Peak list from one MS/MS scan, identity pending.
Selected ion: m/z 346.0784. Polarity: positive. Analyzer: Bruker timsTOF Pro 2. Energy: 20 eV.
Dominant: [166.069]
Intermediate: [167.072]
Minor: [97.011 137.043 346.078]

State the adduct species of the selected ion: [M+H]+. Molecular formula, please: C17H16ClN3OS. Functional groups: tertiary amine, benzene ring, pyrrolidine, thiophene, aryl chloride. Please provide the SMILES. Clc1ccc(-c2nnc(CN3CCCC3c3ccsc3)o2)cc1.
